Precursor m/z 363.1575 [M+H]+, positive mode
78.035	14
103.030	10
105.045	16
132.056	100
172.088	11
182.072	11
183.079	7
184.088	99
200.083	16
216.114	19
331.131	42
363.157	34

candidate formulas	C19H18N6O2 (+3.0 ppm), C21H24F2OS (-3.8 ppm), C13H26ClF3N4S (-4.6 ppm); 89 CHNOPSFCl formulas within 10 ppm
formula	C19H18N6O2
fragments	331.131 C18H15N6O+; 216.114 C12H14N3O+; 184.088 C11H10N3+; 132.056 C7H6N3+; 105.045 C6H5N2+
groups	methoxy, nitrile, pyridine, piperidine
smiles	COC1(c2nc(-c3ccccn3)no2)CCN(c2ncccc2C#N)CC1
name	2-{4-methoxy-4-[3-(pyridin-2-yl)-1,2,4-oxadiazol-5-yl]piperidin-1-yl}pyridine-3-carbonitrile
instrument	Bruker timsTOF Pro 2
collision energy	20/40/60 eV combined
ccs	180.3
